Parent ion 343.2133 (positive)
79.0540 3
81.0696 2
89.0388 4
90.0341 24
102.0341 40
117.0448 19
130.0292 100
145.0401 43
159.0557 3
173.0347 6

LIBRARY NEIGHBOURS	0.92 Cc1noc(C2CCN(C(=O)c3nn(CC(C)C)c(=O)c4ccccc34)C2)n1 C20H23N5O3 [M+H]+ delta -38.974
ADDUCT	[M+H]+
NEUTRAL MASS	342.2056
FORMULA	C19H26N4O2
PRECURSOR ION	C19H27N4O2+
SMILES	c1cccc2c(C(=O)N3CC(CN)CC3C)nn(CC(C)C)c(=O)c12
INSTRUMENT	Bruker timsTOF Pro 2
COLLISION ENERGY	60 eV
CCS	181.0
